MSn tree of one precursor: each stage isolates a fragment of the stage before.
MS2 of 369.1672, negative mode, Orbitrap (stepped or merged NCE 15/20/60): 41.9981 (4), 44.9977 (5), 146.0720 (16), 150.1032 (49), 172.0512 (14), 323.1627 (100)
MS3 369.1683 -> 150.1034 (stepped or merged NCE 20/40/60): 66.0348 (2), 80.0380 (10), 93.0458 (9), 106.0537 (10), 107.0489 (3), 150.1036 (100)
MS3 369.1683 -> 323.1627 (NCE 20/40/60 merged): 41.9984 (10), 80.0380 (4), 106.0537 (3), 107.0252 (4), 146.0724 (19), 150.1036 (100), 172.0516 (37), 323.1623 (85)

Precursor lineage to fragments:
C18H21N6O3- -(C10H9N3O3)-> C8H12N3-
C18H21N6O3- -(CH2O2)-> C17H19N6O-
{"adduct": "[M+HCOO]-", "formula": "C17H20N6O", "smiles": "Cc1cc(NC(=O)N2CCCC(c3cn[nH]c3)C2)cn2ccnc12"}
